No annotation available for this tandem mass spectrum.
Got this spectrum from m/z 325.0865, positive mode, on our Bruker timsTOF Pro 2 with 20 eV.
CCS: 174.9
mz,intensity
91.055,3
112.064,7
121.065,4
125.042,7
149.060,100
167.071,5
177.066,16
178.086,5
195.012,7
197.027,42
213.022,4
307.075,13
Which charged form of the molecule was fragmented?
[M+H]+
Chemical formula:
C14H16N2O5S
Functional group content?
carboxylic acid, sulfonamide, benzene ring
Any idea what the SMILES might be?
CCc1oncc1NS(=O)(=O)c1cc(C(=O)O)cc(C)c1C
